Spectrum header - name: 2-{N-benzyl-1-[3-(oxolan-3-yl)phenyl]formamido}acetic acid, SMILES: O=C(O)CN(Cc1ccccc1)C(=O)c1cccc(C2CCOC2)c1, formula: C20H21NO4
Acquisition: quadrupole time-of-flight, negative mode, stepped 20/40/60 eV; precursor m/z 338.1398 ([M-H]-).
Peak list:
**>30%** 338.1399,189.0921,147.0815
**5-30%** 294.1502,292.1348,203.0956,161.0970,146.0607
CCS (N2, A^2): 185.9
